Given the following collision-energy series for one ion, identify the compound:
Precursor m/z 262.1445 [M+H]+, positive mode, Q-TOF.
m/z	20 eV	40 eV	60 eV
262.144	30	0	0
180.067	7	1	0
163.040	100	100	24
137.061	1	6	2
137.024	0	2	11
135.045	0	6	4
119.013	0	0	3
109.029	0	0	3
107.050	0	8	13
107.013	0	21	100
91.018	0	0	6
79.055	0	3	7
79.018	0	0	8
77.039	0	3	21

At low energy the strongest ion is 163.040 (C9H7O3+), but at high energy 107.013 (C6H3O2+) outgrows it.
- For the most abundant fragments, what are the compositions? 163.040 C9H7O3+; 137.024 C7H5O3+; 107.050 C7H7O+; 107.013 C6H3O2+; 77.039 C6H5+
- What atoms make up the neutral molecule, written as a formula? C15H19NO3
- Enter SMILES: CCC1(CNC(=O)c2cccc3c2OCCO3)CC1
